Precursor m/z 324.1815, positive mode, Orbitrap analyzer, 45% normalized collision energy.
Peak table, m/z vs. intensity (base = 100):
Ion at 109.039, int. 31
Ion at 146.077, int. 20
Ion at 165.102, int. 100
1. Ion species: [M+H]+
2. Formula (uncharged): C18H21N5O
3. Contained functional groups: amide; benzene ring; pyrazole
4. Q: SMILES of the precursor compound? c1ccc(NC(=O)c2cn(C)nc2C(C)(C)C)cc1-c1cn[nH]c1
